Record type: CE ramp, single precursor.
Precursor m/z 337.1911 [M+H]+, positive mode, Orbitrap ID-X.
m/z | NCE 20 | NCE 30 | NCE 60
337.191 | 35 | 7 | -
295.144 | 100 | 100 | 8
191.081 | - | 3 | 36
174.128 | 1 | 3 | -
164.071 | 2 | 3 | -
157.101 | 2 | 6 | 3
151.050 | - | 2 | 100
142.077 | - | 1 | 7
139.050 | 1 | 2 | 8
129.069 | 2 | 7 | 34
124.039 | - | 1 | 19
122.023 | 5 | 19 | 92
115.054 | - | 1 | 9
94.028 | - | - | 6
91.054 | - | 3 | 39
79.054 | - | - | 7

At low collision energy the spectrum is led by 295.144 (C18H19N2O2+); at high energy, 151.050 (C7H7N2O2+) takes over.
fragments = 295.144 C18H19N2O2+, 191.081 C10H11N2O2+, 151.050 C7H7N2O2+, 129.069 C10H9+, 124.039 C6H6NO2+, 122.023 C6H4NO2+, 91.054 C7H7+
formula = C21H24N2O2
smiles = CC(C)Oc1ccc(C(=O)N2CC3(CC(c4ccccc4)C3)C2)cn1
